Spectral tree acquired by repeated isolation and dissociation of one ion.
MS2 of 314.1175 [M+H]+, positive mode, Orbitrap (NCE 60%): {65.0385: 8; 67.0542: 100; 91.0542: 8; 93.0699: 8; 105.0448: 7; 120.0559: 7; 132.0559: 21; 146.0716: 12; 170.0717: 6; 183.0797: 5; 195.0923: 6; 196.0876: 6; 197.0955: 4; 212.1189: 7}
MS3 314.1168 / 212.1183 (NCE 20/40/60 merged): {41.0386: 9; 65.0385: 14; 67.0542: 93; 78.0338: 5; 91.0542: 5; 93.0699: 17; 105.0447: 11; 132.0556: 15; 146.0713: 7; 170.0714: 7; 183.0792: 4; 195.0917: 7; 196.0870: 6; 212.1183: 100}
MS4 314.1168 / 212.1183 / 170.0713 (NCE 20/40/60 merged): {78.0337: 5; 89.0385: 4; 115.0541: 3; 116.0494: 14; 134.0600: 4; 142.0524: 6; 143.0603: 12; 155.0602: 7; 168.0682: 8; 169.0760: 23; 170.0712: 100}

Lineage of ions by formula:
C16H17ClN5+, minus C3H3ClN2 gives C13H14N3+, minus C3H6 gives C10H8N3+
From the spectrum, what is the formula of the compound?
C16H16ClN5
Give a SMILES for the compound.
N#Cc1ncccc1N1C2CCC1CC(n1cc(Cl)cn1)C2
